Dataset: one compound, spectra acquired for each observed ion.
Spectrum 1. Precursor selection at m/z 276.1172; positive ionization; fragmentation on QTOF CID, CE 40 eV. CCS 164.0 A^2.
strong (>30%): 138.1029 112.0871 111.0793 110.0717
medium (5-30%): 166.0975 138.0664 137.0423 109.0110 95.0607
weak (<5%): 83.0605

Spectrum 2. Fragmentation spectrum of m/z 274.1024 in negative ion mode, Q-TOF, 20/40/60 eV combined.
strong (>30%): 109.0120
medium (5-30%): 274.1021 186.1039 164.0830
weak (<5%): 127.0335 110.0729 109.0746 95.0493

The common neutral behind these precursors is 275.1099 from 276.1172 as [M+H]+, 275.1097 from 274.1024 as [M-H]-.
{"formula": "C14H17N3OS", "fragments": "from the [M+H]+ precursor, 138.1029 C7H12N3+, 138.0664 C6H8N3O+, 112.0871 C5H10N3+, 110.0717 C5H8N3+, 95.0607 C5H7N2+", "smiles": "S(c1ccccc1)C(C)C(=O)Nc1cc(C)nn1C"}
